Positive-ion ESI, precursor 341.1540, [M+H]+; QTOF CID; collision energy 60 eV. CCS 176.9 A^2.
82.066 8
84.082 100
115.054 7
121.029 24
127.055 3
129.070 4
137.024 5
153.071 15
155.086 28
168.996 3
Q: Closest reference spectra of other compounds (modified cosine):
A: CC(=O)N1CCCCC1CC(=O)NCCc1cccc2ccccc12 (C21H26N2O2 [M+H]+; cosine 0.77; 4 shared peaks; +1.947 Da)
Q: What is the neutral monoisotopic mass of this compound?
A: 340.1457
Q: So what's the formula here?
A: C16H24N2O4S
Q: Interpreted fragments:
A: 121.029 C7H5O2+, 84.082 C5H10N+, 82.066 C5H8N+
Q: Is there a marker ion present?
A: 84.082 = tetrahydropyridinium (piperidine type)
Q: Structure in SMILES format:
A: CC(C)(C)N1CCC(NS(=O)(=O)c2ccc3c(c2)OCO3)CC1
